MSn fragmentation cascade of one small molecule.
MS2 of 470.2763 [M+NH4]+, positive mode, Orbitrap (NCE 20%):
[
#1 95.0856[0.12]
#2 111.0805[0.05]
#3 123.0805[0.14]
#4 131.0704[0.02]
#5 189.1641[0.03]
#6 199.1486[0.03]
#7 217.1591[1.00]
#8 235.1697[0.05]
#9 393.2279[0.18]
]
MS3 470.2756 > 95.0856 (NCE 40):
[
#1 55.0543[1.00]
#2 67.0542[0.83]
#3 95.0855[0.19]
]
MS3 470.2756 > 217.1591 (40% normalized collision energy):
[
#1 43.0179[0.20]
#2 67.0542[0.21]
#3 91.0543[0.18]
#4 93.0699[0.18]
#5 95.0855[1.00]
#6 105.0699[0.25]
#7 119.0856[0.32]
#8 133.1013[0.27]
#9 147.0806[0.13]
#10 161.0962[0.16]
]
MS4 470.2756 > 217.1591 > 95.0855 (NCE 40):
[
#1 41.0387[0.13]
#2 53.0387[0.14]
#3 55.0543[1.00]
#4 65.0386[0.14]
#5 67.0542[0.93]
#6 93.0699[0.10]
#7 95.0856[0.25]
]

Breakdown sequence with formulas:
C24H40NO8+ -(C17H29NO8)-> C7H11+
C24H40NO8+ -(C9H19NO7)-> C15H21O+ -(C8H10O)-> C7H11+
Formula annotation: C24H36O8. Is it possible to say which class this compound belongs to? Prenol lipids / Sesquiterpenoids. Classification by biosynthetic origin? Terpenoids; Sesquiterpenoids. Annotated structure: C1CC(OC(=O)C(C)(O)C(C)OC(C)=O)C(C)(OC(C)=O)C2CC(=C(C)C)C(=O)CC12C.
